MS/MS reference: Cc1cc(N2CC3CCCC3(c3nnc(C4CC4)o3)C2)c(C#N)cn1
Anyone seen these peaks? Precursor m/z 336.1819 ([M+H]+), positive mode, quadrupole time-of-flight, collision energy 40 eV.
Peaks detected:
m/z       abundance Ion
93.0698   3         C7H9+
119.0606  3         C7H7N2+
133.0639  7
134.0718  48        C7H8N3+
146.0718  47        C8H8N3+
160.0514  4
191.1182  4         C11H15N2O+
226.1341  25        C14H16N3+
227.0930  11
253.1450  8         C15H17N4+
269.1398  100       C15H17N4O+
336.1824  49        C19H22N5O+
